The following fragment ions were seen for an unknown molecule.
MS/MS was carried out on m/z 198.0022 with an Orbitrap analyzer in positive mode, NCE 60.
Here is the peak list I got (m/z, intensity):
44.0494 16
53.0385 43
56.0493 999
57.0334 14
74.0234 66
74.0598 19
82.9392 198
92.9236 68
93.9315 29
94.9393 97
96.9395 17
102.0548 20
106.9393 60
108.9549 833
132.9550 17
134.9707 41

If [M+H]+ is correct, the neutral compound is 198.0022 - 1.0073 = 196.9949 Da.
Elemental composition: C5H11NO2Se, -2.9 ppm, RDBE 1.
The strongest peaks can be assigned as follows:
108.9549 C2H5Se+, loss of C3H7NO2
94.9393 CH3Se+, loss of C4H9NO2
92.9236 CHSe+, loss of C4H11NO2
82.9392 H3Se+, loss of C5H9NO2
56.0493 C3H6N+, loss of C2H6O2Se
Rough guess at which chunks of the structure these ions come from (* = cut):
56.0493 *CCC(*)N
NP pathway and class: Amino acids and Peptides; Small peptides; Aminoacids
We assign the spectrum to L-selenomethionine, formula C5H11NO2Se, SMILES C[Se]CCC(N)C(=O)O.
